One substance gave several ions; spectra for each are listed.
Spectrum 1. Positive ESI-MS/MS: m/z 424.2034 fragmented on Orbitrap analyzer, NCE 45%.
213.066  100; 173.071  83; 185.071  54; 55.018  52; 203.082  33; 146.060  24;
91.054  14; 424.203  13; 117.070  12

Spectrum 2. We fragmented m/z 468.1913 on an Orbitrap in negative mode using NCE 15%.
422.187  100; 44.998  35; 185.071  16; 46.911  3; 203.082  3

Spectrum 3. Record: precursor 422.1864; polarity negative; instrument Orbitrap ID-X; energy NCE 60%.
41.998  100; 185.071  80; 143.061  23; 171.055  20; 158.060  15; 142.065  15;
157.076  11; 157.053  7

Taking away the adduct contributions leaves 423.1961 from 424.2034 as [M+H]+; 423.1931 from 468.1913 as [M+HCOO]-; 423.1937 from 422.1864 as [M-H]-.
1. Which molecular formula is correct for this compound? C27H25N3O2
2. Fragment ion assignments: from the [M+HCOO]- precursor, 422.187 C27H24N3O2-, 185.071 C11H9N2O-
3. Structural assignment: O=C(Cn1cnc(-c2ccccc2)cc1=O)NCCC(c1ccccc1)c1ccccc1
